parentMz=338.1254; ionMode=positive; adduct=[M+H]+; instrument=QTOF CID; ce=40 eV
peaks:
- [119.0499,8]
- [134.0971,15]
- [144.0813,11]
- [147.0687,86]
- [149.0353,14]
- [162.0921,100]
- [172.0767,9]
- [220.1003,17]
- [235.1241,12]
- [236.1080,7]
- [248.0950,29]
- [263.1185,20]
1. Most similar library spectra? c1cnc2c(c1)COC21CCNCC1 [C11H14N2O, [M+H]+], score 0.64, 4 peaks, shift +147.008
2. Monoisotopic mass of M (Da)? 337.1175
3. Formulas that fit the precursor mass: C17H15N5O3 (+1.9 ppm), C9H16F5N5O3 (+2.4 ppm), C11H22F3NO5S (+3.1 ppm); 60 CHNOPSFCl formulas within 10 ppm
4. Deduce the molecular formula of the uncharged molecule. C17H15N5O3
5. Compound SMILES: Cc1cccc(N(C)C(=O)c2cn(-c3cccc([N+](=O)[O-])c3)nn2)c1
